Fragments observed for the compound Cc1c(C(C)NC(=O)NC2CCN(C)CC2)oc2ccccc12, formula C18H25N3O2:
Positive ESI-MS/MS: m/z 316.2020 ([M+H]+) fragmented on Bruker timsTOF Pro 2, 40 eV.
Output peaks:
91.054 (4) = C7H7+
98.097 (24) = C6H12N+
131.050 (8) = C9H7O+
131.086 (7) = C10H11+
141.103 (28) = C7H13N2O+
144.057 (4)
159.081 (100) = C11H11O+
Collision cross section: 176.3
